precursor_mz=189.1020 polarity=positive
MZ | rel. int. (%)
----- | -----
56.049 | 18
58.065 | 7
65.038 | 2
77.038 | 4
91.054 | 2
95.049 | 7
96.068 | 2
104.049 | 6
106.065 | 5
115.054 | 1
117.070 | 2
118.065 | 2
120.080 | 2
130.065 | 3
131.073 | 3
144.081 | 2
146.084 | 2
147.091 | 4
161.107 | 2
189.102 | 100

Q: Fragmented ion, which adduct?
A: [M+H]+
Q: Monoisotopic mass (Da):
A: 188.0950
Q: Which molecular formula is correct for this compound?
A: C11H12N2O
Q: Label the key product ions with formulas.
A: 147.091 C9H11N2+, 77.038 C6H5+
Q: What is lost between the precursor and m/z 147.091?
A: C2H2O
Q: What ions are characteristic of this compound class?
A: 77.038 = phenyl
Q: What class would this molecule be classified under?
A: Pyrazoles
Q: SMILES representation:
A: Cc1cc(=O)n(-c2ccccc2)n1C
Q: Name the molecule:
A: antipyrine
Q: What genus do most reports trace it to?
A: Homo
Q: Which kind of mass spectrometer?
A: Orbitrap ID-X
Q: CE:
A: stepped or merged NCE 20/45/60
